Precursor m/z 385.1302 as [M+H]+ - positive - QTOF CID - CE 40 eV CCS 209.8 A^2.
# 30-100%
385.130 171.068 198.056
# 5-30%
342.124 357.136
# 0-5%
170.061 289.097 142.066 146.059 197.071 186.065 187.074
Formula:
C22H16N4O3
Structure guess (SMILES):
O=C(Nc1ccc(Oc2ncccn2)cc1)c1ccc(Oc2ccncc2)cc1
Give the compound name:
4-(pyridin-4-yloxy)-N-[4-(pyrimidin-2-yloxy)phenyl]benzamide
